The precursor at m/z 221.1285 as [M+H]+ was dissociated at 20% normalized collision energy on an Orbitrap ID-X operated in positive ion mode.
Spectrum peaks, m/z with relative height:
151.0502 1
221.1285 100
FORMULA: C12H16N2O2
SMILES: CC1CCN(c2ccc(C(=O)O)cn2)CC1
